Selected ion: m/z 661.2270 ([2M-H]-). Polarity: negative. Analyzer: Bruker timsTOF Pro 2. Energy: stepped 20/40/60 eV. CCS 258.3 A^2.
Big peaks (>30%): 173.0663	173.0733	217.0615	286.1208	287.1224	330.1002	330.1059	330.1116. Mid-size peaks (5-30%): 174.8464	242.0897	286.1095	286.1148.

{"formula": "C16H17N3O5", "fragments": "286.1208 C15H16N3O3-, 173.0733 C10H9N2O-", "smiles": "Cc1cccc2c(=O)n(CC(=O)N3CCOCC3C(=O)O)cnc12", "name": "4-[2-(8-methyl-4-oxo-3,4-dihydroquinazolin-3-yl)acetyl]morpholine-3-carboxylic acid"}
